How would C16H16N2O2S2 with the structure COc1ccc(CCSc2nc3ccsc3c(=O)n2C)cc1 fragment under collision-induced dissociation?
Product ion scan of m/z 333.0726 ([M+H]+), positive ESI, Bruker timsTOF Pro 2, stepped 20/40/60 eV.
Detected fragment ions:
77.039, 10 [C6H5+]
79.054, 11 [C6H7+]
91.055, 4 [C7H7+]
103.055, 12 [C8H7+]
105.070, 25 [C8H9+]
120.057, 6 [C8H8O+]
135.081, 100 [C9H11O+]
CCS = 166.4
